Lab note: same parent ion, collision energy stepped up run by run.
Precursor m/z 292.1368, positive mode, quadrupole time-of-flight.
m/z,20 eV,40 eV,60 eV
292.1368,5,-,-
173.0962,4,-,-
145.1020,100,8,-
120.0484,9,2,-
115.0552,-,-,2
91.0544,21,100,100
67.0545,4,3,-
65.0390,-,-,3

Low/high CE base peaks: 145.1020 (C11H13+) / 91.0544 (C7H7+).
Q: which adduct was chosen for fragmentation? [M+H]+
Main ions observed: 145.1020 C11H13+, 91.0544 C7H7+
What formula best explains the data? C16H21NO2S
Compound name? 4-(1-benzylcyclobutanecarbonyl)-1lambda4-thiomorpholin-1-one
Output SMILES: O=C(N1CCS(=O)CC1)C1(Cc2ccccc2)CCC1
